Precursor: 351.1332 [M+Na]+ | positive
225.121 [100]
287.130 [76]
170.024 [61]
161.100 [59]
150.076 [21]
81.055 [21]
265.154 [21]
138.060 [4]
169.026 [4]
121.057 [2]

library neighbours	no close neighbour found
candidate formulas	C13H23F3N2O2S (+2.3 ppm), C18H20N2O4 (+5.1 ppm), C12H21N6O3P (+8.2 ppm); 49 CHNOPSFCl formulas within 10 ppm
formula	C13H23F3N2O2S
fragments	265.154 C12H23F2N2S+; 225.121 C9H16F3N2O+; 81.055 C3H8NNa+
smiles	CC(CS(C)=O)NC(=O)N1CCC(C(F)(F)F)C(C)(C)C1
instrument	Bruker timsTOF Pro 2
collision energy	40 eV
ccs	181.0
